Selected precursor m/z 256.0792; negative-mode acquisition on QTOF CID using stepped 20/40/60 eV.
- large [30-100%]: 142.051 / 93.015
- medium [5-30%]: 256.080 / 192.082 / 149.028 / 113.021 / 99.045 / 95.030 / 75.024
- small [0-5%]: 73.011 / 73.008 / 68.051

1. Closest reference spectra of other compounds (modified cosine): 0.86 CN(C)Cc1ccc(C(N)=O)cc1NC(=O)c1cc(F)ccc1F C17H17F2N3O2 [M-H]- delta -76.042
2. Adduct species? [M-H]-
3. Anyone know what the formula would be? C12H13F2NO3
4. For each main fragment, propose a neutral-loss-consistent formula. 192.082 C11H11FNO-, 149.028 C8H4FNO-, 142.051 C6H8NO3-, 113.021 C6H3F2-, 99.045 C5H7O2-, 95.030 C6H4F-, 93.015 C6H2F-, 75.024 C6H3-
5. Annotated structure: CC(C)C(NC(=O)c1c(F)cccc1F)C(=O)O
